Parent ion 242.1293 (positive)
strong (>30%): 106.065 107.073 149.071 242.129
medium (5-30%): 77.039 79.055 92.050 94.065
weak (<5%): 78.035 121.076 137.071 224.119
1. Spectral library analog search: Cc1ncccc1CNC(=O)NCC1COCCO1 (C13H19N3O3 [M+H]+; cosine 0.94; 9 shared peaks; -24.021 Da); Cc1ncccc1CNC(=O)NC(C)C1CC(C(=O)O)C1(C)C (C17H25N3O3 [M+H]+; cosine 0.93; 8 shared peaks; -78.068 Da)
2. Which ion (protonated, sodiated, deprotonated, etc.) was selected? [M+H]+
3. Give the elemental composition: C14H15N3O
4. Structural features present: amide; pyridine
5. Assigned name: 6-methyl-N-[(6-methylpyridin-3-yl)methyl]pyridine-2-carboxamide
6. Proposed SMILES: O=C(NCc1ccc(C)nc1)c1cccc(C)n1
7. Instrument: Bruker timsTOF Pro 2
8. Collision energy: 20/40/60 eV combined
9. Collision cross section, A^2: 161.1
